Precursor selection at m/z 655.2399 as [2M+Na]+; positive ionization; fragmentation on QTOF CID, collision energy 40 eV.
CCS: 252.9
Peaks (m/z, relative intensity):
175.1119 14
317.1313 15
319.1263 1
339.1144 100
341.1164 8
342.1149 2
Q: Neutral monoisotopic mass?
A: 316.1245
Q: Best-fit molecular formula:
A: C17H20N2O2S
Q: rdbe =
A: 9
Q: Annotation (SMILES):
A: COc1cccc(C2(C(=O)NCc3nccs3)CCCC2)c1
